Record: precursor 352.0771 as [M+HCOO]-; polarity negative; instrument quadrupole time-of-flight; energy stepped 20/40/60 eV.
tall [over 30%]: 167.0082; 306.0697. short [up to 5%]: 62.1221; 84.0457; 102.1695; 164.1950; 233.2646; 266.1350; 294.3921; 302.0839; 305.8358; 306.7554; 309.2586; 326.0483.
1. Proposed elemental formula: C14H14FN3O2S
2. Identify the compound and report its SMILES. O=C1NCC(O)CC12CN(c1nc3cccc(F)c3s1)C2
